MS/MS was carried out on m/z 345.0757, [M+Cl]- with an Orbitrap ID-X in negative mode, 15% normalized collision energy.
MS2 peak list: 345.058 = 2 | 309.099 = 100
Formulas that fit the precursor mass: C16H22O2S2 (+0.6 ppm), C16H14N4O3 (-0.9 ppm), C11H15ClN8O (+1.8 ppm), C11H23ClN4S2 (+3.3 ppm); 25 CHNOPSFCl formulas within 5 ppm
Neutral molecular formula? C16H14N4O3
Assigned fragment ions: 309.099 C16H13N4O3-
Give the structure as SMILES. O=C(CNC(=O)c1ccco1)NN=Cc1c[nH]c2ccccc12
